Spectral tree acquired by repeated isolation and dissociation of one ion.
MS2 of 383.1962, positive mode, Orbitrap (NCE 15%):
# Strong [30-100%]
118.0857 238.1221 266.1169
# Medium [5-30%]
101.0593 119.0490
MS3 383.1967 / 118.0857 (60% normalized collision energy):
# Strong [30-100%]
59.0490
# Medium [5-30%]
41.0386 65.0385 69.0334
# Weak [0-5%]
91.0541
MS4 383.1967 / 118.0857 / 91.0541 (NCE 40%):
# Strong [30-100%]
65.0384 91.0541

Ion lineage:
C22H27N2O4+, minus C17H15NO2 gives C5H12NO2+
Q: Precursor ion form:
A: [M+H]+
Q: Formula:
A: C22H26N2O4
Q: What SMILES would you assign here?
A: COC(=O)CCCNC(=O)C(Cc1ccccc1)NC(=O)c1ccc(C)cc1
